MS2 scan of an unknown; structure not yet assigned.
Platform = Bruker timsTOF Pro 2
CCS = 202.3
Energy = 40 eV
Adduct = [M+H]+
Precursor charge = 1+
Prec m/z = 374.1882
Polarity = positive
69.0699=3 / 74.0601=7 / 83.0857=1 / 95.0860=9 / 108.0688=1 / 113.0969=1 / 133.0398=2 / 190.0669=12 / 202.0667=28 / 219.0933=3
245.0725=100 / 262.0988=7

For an [M+H]+ ion, the uncharged species has mass 374.1882 - 1.0073 = 373.1809 Da.
Taking C20H24FN3O3 from the 68 candidates at 10 ppm (+2.0 ppm error, RDBE 10).
So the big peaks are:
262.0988 C13H13FN3O2+, loss of C7H12O
245.0725 C13H10FN2O2+, loss of C7H15NO
219.0933 C12H12FN2O+, loss of C8H13NO2
202.0667 C12H9FNO+, loss of C8H16N2O2
190.0669 C11H9FNO+, loss of C9H16N2O2
95.0860 C7H11+, loss of C13H14FN3O3
74.0601 C3H8NO+, loss of C17H17FN2O2
Interpreted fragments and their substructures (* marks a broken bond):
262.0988 *NC(=O)NCc1ccc(Oc2ccc(F)cc2)nc1
245.0725 *C(=O)NCc1ccc(Oc2ccc(F)cc2)nc1
219.0933 *NCc1ccc(Oc2ccc(F)cc2)nc1
202.0667 *Cc1ccc(Oc2ccc(F)cc2)nc1
Correct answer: C(NC(=O)NC1CCOC(C)(C)C1)c1ccc(Oc2ccc(F)cc2)nc1 with formula C20H24FN3O3
